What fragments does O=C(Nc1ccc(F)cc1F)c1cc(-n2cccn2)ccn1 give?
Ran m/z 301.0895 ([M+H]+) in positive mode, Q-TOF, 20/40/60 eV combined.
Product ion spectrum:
>30%: m/z 144.056
5-30%: m/z 69.045, 76.018, 117.045, 172.051, 283.079, 301.090
CCS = 165.9
